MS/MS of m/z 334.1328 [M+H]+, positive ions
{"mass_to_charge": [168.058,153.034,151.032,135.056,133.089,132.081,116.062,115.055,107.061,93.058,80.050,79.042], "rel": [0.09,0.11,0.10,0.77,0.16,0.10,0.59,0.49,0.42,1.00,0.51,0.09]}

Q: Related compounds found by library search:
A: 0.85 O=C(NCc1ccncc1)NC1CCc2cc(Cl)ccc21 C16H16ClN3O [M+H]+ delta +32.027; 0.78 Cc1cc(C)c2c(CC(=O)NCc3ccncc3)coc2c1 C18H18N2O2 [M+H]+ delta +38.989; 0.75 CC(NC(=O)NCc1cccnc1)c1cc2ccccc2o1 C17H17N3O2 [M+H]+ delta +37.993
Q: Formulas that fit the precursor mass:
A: C17H20ClN3O2 (+3.4 ppm), C10H23NO11 (-4.8 ppm), C10H14F3N9O (-5.5 ppm), C11H20F4N3O2P (+7.8 ppm); 55 CHNOPSFCl formulas within 10 ppm
Q: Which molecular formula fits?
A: C17H20ClN3O2
Q: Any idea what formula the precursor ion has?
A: C17H21ClN3O2+
Q: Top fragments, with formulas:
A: 135.056 C7H7N2O+, 116.062 C9H8+, 93.058 C6H7N+
Q: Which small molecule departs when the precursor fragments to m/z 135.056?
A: C10H14ClNO
Q: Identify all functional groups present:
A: methoxy; urea; benzene ring; pyridine; aryl chloride
Q: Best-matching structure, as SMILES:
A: N(Cc1ccncc1)C(=O)NC(C)C(OC)c1ccc(Cl)cc1
Q: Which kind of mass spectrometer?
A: Bruker timsTOF Pro 2
Q: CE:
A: 60 eV
Q: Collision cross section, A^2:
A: 175.4
